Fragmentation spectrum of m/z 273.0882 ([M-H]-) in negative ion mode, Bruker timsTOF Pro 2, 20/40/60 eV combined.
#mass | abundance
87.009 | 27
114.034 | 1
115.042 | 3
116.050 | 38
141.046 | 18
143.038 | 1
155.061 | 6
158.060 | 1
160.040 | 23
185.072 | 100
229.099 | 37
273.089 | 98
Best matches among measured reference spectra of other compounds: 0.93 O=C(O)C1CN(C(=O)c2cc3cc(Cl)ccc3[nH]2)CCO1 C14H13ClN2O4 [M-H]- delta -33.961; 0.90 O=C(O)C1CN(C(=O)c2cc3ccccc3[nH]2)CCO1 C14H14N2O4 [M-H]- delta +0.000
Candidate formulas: C14H14N2O4 (+0.4 ppm), C12H16F2N2OS (+1.2 ppm), C11H15FN2O5 (-3.7 ppm), C17H13F3 (-5.3 ppm); 33 CHNOPSFCl formulas within 10 ppm
Elemental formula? C14H14N2O4
Structure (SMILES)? O=C(O)C1CN(C(=O)c2cccc3cc[nH]c23)CCO1
